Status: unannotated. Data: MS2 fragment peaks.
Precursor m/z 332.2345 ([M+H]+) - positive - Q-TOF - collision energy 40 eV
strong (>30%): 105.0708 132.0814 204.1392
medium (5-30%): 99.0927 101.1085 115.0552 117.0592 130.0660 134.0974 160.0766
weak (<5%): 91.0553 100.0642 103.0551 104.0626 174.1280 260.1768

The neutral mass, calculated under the [M+H]+ assumption, is 332.2345 - 1.0073 = 331.2272 Da.
Only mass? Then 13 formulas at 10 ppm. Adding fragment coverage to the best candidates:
C12H29N9S +1.7 ppm, 31%
C19H29N3O2 +3.8 ppm, 96%
C14H27F2N7 -7.2 ppm, 48%
C24H29N -8.4 ppm, 66%
C12H26FN9O +8.4 ppm, 52%
Under C19H29N3O2, m/z 204.1392 reads as C13H18NO+; under C24H29N it has no valid formula.
Chosen: C19H29N3O2. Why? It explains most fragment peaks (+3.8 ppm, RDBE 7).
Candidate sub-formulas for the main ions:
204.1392 C13H18NO+, loss of C6H12N2O
160.0766 C10H10NO+, loss of C9H20N2O
134.0974 C9H12N+, loss of C10H18N2O2
132.0814 C9H10N+, loss of C10H20N2O2
130.0660 C9H8N+, loss of C10H22N2O2
117.0592 C8H7N+, loss of C11H23N2O2
105.0708 C8H9+, loss of C11H21N3O2
101.1085 C5H13N2+, loss of C14H17NO2
99.0927 C5H11N2+, loss of C14H19NO2
In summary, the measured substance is CN1CCN(C(=O)CN2CC(c3ccccc3)OCC2(C)C)CC1, of composition C19H29N3O2.
